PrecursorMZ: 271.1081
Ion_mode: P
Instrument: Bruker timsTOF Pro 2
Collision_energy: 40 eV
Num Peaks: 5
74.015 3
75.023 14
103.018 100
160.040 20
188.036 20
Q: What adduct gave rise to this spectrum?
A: [M+H]+
Q: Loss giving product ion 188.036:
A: C5H9N
Q: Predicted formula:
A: C15H14N2O3
Q: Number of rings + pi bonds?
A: 10
Q: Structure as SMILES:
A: CN1C(=O)c2ccc(C(=O)N3CC4(CC4)C3)cc2C1=O
